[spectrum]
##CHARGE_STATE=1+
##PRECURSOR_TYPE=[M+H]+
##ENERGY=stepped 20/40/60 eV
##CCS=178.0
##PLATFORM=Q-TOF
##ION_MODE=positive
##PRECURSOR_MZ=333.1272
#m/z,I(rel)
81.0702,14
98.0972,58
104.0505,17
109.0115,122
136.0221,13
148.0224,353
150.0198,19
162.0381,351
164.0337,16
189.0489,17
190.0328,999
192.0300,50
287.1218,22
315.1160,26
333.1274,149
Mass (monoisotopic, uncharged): 332.1195. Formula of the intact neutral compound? C17H20N2O3S. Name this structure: 1-[3-(1,3-benzothiazol-2-yl)propanamido]cyclohexane-1-carboxylic acid. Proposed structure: O=C(CCc1nc2ccccc2s1)NC1(C(=O)O)CCCCC1.
